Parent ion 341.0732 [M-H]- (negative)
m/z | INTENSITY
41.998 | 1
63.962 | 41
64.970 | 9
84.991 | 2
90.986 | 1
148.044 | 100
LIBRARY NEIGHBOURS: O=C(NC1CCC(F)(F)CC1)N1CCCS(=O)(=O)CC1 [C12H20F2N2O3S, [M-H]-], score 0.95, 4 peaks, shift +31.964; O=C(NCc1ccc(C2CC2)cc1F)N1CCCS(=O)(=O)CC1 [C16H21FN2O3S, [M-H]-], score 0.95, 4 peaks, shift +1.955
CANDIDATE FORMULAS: C15H19ClN2O3S (0.0 ppm), C14H21Cl2FO4 (+1.1 ppm), C10H19ClF4N2O2S (+3.8 ppm), C8H16ClFN8O2S (+4.5 ppm), C19H16FO3P (-4.8 ppm); 52 CHNOPSFCl formulas within 5 ppm
FORMULA: C15H19ClN2O3S
FRAGMENTS: 148.044 C5H10NO2S-, 64.970 HO2S-, 63.962 O2S-
SMILES: C1(NC(=O)N2CCCS(=O)(=O)CC2)CCc2c(Cl)cccc21
INSTRUMENT: Orbitrap ID-X
COLLISION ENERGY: 30% (normalized)
